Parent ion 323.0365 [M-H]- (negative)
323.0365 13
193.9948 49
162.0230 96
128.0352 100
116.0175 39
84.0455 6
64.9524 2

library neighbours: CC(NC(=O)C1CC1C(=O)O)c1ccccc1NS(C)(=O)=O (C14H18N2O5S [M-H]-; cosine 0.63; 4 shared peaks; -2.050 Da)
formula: C10H16N2O6S2
smiles: OC(=O)C(CSSCC(NC(C)=O)C(=O)O)NC(C)=O
name: N,N'-Diacetyl-L-cystine
instrument: Orbitrap ID-X
collision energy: 20% (normalized)
